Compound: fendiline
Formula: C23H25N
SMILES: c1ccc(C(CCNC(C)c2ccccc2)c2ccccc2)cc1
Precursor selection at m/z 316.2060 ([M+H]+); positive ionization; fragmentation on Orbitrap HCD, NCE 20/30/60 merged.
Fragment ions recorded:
INTENSE (> 30 %): 105.070 [C8H9+], 212.143 [C15H18N+]
MODERATE (5–30 %): 91.054 [C7H7+], 79.054 [C6H7+], 167.085 [C13H11+], 103.054 [C8H7+], 316.206 [C23H26N+], 117.070 [C9H9+]
FAINT (≤ 5 %): 195.117 [C15H15+], 77.038 [C6H5+]
